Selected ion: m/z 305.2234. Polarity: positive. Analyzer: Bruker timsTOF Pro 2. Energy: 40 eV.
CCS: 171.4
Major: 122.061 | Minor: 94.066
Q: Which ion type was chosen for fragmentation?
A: [M+H]+
Q: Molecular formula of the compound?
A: C18H28N2O2
Q: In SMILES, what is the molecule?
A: C1(C2CCCN2C(=O)c2c(C)ccn2C)CCCCC1(C)O
